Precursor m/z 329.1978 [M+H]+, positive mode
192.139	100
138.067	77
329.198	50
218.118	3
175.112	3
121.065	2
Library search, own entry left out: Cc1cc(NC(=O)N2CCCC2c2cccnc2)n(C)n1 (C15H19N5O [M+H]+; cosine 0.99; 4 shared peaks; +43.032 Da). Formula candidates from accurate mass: C13H27F3N4S (-1.0 ppm), C18H24N4O2 (+1.8 ppm), C17H29ClN2O2 (-3.8 ppm), C13H22F2N8 (-9.2 ppm), C15H25F5N2 (-10.0 ppm); 29 CHNOPSFCl formulas within 10 ppm. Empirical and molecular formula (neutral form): C18H24N4O2. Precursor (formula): C18H25N4O2+. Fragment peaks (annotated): 218.118 C13H16NO2+; 192.139 C12H18NO+; 138.067 C6H8N3O+. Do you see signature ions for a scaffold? 121.065 = methoxybenzyl. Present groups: methoxy; urea; benzene ring; pyrrolidine; pyrazole. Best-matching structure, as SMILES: COc1ccc(CC2CCCN2C(=O)Nc2cc(C)nn2C)cc1. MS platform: Bruker timsTOF Pro 2. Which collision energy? 20 eV. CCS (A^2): 175.9.
